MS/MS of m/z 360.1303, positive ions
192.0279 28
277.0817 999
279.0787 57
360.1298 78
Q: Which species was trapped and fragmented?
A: [M+H]+
Q: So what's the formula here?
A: C17H18FN5OS
Q: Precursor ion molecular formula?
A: C17H19FN5OS+
Q: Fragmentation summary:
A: 277.0817 C14H14FN2OS+
Q: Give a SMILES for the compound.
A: c1ccc(-c2nc(CN3CCOCC3c3ncnn3C)cs2)c(F)c1
Q: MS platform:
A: Bruker timsTOF Pro 2
Q: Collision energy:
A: 20 eV
Q: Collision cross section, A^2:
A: 177.1
